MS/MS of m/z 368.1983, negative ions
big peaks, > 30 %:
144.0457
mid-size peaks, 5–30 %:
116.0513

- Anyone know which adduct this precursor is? [M-H]-
- Mass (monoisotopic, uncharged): 369.2052
- what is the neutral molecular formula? C21H27N3O3
- Give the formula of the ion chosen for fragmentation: C21H26N3O3-
- What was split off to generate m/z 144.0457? C12H20N2O2
- Inferred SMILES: CCN(CC)C(=O)C1(NC(=O)c2cc3ccccc3c(=O)[nH]2)CCCCC1
- Instrument: Bruker timsTOF Pro 2
- Which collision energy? 60 eV
- Collision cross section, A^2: 195.0
